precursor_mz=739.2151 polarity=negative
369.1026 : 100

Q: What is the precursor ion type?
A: [2M-H]-
Q: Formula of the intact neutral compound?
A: C18H18N4O3S
Q: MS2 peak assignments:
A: 369.1026 C18H17N4O3S-
Q: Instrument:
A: Bruker timsTOF Pro 2
Q: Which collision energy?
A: 20 eV
Q: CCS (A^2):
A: 254.7
